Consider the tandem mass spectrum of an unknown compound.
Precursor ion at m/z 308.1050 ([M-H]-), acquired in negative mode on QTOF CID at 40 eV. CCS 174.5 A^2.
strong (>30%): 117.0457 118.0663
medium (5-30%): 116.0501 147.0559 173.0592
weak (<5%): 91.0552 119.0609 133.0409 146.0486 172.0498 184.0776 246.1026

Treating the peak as [M-H]- leaves a neutral of 308.1050 + 1.0073 = 309.1123 Da.
Taking C17H15N3O3 from the 39 candidates at 10 ppm (+3.0 ppm error, RDBE 12).
Main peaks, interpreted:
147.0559 C8H7N2O-, loss of C9H7NO2
118.0663 C8H8N-, loss of C9H6N2O3
117.0457 C7H5N2-, loss of C10H9NO3
116.0501 C8H6N-, loss of C9H8N2O3
Bond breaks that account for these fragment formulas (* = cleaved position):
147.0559 *C(=O)c1ccc2nccn2c1
118.0663 *NC(*)Cc1ccccc1
117.0457 *c1ccc2nccn2c1
116.0501 *NC(*)Cc1ccccc1
Taken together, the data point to (2R)-2-({imidazo[1,2-a]pyridin-6-yl}formamido)-3-phenylpropanoic acid (C17H15N3O3; O=C(NC(Cc1ccccc1)C(=O)O)c1ccc2nccn2c1).
